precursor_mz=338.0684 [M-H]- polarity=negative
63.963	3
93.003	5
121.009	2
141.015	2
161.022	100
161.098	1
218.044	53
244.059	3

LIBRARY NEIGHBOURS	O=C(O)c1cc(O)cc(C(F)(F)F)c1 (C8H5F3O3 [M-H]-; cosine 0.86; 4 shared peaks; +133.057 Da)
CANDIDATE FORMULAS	C11H19ClFN5S2 (+0.7 ppm), C13H16F3NO4S (+1.4 ppm), C9H15F5N3O3P (-4.3 ppm), C19H14FNO2S (+8.1 ppm), C9H18ClF3N3O3P (+9.0 ppm); 86 CHNOPSFCl formulas within 10 ppm
FORMULA	C13H16F3NO4S
SMILES	CCS(=O)(=O)CCN(C)C(=O)c1ccc(C(F)(F)F)cc1O
INSTRUMENT	Bruker timsTOF Pro 2
COLLISION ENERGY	40 eV
CCS	167.6
